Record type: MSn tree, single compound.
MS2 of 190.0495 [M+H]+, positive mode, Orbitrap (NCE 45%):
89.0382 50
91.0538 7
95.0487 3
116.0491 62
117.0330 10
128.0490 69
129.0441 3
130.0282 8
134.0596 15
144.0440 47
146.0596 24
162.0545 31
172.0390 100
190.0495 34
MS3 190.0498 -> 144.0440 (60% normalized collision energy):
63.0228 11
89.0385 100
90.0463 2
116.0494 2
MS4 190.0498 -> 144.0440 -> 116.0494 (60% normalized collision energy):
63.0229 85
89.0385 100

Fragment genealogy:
C10H8NO3+ -(CH2O2)-> C9H6NO+ -(CO)-> C8H6N+
FORMULA	C10H7NO3
SMILES	O=C(O)c1c[nH]c(=O)c2ccccc12
